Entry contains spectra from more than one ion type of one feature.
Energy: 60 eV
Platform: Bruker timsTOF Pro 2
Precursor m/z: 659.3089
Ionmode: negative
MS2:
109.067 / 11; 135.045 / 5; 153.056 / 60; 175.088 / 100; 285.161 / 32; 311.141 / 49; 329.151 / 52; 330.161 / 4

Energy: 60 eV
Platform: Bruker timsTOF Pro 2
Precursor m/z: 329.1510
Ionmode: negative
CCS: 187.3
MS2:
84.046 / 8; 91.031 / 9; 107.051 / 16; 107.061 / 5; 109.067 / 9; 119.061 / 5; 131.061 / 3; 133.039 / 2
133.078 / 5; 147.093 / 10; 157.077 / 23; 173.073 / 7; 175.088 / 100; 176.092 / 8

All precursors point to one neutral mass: 330.1581 from 659.3089 as [2M-H]-, 330.1583 from 329.1510 as [M-H]-.
1. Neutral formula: C18H22N2O4
2. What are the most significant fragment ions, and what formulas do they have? from the [M-H]- precursor, 175.088 C10H11N2O-, 157.077 C10H9N2-, 147.093 C9H11N2-, 109.067 C7H9O-, 107.051 C7H7O-
3. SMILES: O=C(CC1(C(=O)O)CCCC1)Nc1cccc(N2CCCC2=O)c1
